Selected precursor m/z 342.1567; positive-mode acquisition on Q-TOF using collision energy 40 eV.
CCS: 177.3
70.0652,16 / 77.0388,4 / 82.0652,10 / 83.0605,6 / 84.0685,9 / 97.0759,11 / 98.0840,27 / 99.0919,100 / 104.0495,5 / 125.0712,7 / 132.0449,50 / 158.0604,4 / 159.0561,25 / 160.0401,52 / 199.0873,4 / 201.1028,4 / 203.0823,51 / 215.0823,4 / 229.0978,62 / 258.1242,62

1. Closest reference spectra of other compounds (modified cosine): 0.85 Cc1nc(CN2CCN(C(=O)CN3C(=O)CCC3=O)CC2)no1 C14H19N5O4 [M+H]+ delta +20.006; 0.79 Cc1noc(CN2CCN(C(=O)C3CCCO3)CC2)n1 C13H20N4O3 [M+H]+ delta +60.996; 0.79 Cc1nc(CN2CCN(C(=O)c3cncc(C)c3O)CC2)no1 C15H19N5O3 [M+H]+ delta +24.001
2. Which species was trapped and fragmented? [M+H]+
3. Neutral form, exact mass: 341.1488
4. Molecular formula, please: C17H19N5O3
5. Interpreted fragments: 258.1242 C14H16N3O2+, 229.0978 C13H13N2O2+, 99.0919 C5H11N2+
6. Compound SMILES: C1CN(C(=O)Cc2noc3ccccc23)CCN1Cc1noc(C)n1
7. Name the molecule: 2-(1,2-benzoxazol-3-yl)-1-{4-[(5-methyl-1,2,4-oxadiazol-3-yl)methyl]piperazin-1-yl}ethan-1-one
